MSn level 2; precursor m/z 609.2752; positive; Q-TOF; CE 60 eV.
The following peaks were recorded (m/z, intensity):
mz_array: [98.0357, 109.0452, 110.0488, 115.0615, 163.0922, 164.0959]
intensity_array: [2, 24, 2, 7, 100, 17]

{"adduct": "[2M+H]+", "formula": "C15H17FN4O2", "smiles": "C1CCCC1(C(=O)NCc1n[nH]c(=O)[nH]1)c1ccc(F)cc1"}
